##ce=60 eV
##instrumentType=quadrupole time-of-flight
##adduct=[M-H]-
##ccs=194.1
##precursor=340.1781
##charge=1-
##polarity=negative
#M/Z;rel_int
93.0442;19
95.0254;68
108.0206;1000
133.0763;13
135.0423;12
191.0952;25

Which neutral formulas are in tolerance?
C18H23N5O2 (+0.6 ppm), C15H29F2NO3S (+5.1 ppm), C14H31NO6S (-5.4 ppm), C13H29FN3O4P (-7.6 ppm); 30 CHNOPSFCl formulas within 10 ppm
Proposed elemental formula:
C18H23N5O2
Major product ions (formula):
108.0206 C4H2N3O-, 95.0254 C4H3N2O-
Groups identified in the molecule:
amide, tertiary amine, benzene ring, pyrrolidine, pyrazole
Q: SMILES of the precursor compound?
CC1CN(Cc2ccccc2)CC1C(=O)Nc1cnn(CC(N)=O)c1
